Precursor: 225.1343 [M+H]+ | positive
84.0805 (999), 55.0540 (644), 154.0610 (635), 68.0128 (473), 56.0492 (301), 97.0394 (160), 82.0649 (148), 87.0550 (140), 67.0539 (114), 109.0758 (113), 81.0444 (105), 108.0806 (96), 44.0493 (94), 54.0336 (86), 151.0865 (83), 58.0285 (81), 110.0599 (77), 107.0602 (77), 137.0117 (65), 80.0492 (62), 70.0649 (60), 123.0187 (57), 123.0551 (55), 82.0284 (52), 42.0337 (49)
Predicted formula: C10H16N4O2
Elemental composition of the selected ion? C10H17N4O2+
For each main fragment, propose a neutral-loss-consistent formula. 154.0610 C6H8N3O2+, 97.0394 C4H5N2O+, 84.0805 C5H10N+, 56.0492 C3H6N+, 55.0540 C4H7+
Give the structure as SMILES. [nH]1c(N2CCC(N)CC2)cc(=O)n(C)c1=O
Which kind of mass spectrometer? Orbitrap ID-X
CE: NCE 60%
